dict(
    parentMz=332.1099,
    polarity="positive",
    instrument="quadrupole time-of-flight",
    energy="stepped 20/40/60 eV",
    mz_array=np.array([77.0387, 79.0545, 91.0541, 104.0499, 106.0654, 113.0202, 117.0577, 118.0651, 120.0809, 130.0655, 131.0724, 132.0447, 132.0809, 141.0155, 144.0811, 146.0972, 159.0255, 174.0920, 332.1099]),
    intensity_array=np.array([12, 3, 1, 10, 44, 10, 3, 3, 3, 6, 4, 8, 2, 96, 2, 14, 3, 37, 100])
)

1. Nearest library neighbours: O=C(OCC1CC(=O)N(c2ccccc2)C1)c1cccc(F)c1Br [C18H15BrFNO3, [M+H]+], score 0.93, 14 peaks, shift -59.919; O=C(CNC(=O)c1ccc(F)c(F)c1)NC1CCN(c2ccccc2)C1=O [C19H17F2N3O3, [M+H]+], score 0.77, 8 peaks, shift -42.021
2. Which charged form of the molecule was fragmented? [M+H]+
3. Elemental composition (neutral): C18H15F2NO3
4. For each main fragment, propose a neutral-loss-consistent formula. 141.0155 C7H3F2O+; 106.0654 C7H8N+; 77.0387 C6H5+
5. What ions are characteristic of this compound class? 77.0387 = phenyl
6. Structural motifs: ester; lactam; benzene ring; aryl fluoride
7. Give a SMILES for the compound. O=C(OCC1CC(=O)N(c2ccccc2)C1)c1c(F)cccc1F
